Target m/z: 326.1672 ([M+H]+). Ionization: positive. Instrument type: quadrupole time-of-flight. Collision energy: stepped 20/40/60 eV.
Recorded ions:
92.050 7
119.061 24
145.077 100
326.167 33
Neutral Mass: 325.1590
Precursor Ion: C19H21FN3O+
Fragments: 119.061 C7H7N2+
Formula: C19H20FN3O
Rdbe: 11
Groups: alcohol, tertiary amine, benzene ring, pyridine, pyrrolidine, imidazole, aryl fluoride
Smiles: Cc1cccn2cc(CN3CC(O)CC3c3cccc(F)c3)nc12
Name: 5-(3-fluorophenyl)-1-({8-methylimidazo[1,2-a]pyridin-2-yl}methyl)pyrrolidin-3-ol
